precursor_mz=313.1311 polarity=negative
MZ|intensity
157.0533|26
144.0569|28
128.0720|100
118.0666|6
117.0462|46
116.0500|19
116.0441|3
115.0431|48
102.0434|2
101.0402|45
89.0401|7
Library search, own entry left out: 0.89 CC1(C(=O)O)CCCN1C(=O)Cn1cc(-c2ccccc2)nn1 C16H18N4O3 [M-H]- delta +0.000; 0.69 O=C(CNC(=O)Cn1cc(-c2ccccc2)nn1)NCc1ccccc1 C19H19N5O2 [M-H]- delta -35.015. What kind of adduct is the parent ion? [M-H]-. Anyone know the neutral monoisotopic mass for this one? 314.1379. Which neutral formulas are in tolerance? C16H18N4O3 (+1.5 ppm), C11H24F2N4S2 (-8.5 ppm), C13H22N4O3S (-9.2 ppm), C11H16F2N8O (-10.0 ppm); 40 CHNOPSFCl formulas within 10 ppm. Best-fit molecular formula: C16H18N4O3. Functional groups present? carboxylic acid; amide; benzene ring; piperidine. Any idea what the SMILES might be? O=C(O)C1CCCCN1C(=O)Cn1cc(-c2ccccc2)nn1. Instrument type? Bruker timsTOF Pro 2. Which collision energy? 60 eV. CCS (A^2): 178.9.
